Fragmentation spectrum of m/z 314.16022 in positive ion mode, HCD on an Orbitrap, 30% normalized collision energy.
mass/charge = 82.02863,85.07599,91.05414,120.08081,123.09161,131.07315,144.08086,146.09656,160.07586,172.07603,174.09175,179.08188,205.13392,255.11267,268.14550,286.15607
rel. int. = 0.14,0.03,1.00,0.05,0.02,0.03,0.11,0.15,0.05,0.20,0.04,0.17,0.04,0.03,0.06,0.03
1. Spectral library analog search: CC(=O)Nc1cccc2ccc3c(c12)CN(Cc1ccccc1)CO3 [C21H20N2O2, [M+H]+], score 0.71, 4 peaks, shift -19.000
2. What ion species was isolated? [M+H]+
3. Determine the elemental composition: C16H19N5O2
4. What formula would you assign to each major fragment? 174.09175 C11H12NO+, 172.07603 C11H10NO+, 160.07586 C10H10NO+, 146.09656 C10H12N+, 144.08086 C10H10N+, 120.08081 C8H10N+, 91.05414 C7H7+, 82.02863 C4H4NO+
5. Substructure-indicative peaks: 91.05414 = benzyl/tropylium
6. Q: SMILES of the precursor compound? Cn1cc(C(=O)NCC2CC(=O)N(Cc3ccccc3)C2)nn1
